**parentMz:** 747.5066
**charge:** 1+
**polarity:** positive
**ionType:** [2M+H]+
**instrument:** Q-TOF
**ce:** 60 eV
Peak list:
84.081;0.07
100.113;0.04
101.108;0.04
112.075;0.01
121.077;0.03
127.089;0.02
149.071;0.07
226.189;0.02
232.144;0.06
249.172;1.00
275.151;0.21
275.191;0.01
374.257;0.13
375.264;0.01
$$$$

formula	C20H31N5O2
groups	amide, urea, piperidine, pyrazole
smiles	O=C(NC1CCCCC1)NC1CCN(C(=O)C2CCc3[nH]ncc3C2)CC1
name	3-cyclohexyl-1-[1-(4,5,6,7-tetrahydro-1H-indazole-5-carbonyl)piperidin-4-yl]urea
